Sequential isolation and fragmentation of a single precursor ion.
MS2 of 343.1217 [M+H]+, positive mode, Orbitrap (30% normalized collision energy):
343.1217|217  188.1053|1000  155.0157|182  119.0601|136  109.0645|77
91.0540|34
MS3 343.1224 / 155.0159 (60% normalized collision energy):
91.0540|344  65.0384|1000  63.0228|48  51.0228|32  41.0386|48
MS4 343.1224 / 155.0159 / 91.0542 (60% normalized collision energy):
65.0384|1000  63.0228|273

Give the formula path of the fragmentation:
C17H19N4O2S+, minus C10H12N4 gives C7H7O2S+, minus O2S gives C7H7+
Which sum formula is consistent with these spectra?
C17H18N4O2S
Can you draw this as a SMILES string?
Cc1ccc(S(=O)(=O)n2nc(-c3ccc(C)c(C)c3)nc2N)cc1
Identity:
3-(3,4-DIMETHYLPHENYL)-1-(4-METHYLBENZENESULFONYL)-1H-1,2,4-TRIAZOL-5-AMINE
